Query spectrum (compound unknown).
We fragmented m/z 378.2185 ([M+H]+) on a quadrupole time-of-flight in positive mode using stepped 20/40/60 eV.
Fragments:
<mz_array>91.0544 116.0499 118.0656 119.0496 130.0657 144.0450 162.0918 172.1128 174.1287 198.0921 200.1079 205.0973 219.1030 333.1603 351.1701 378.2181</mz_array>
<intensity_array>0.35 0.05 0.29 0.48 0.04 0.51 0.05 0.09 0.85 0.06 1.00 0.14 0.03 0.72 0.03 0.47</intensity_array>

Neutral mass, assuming [M+H]+: 378.2185 - 1.0073 = 377.2112 Da.
For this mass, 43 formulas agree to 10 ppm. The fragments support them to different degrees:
C20H28FN3O3 -0.7 ppm, 84%
C23H27N3O2 +2.4 ppm, 99%
C18H28ClN7 +4.6 ppm, 98%
C16H24FN9O +6.5 ppm, 99%
Tie-break: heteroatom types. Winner C23H27N3O2 (+2.4 ppm, RDBE 12); runner-up C16H24FN9O needs more element kinds.
Candidate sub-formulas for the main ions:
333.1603 C21H21N2O2+, loss of dimethylamine or ethylamine (C2H7N)
205.0973 C11H13N2O2+, loss of C12H15N
200.1079 C13H14NO+, loss of C10H14N2O
174.1287 C12H16N+, loss of C11H12N2O2
172.1128 C12H14N+, loss of C11H14N2O2
144.0450 C9H6NO+, loss of C14H22N2O
119.0496 C8H7O+, loss of C15H21N3O
118.0656 C8H8N+, loss of C15H20N2O2
91.0544 C7H7+, loss of C16H21N3O2; benzyl/tropylium
So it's CCNC(=O)c1cccc(CNC(=O)c2cn(CC(C)C)c3ccccc23)c1, which fits C23H27N3O2.
